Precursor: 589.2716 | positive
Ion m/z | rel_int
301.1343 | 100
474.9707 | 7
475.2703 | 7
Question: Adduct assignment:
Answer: [2M+Na]+
Question: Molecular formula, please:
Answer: C14H21NO5
Question: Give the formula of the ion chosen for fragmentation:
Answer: C28H42N2NaO10+
Question: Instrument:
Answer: Bruker timsTOF Pro 2
Question: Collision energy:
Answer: 20 eV
Question: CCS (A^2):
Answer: 235.6
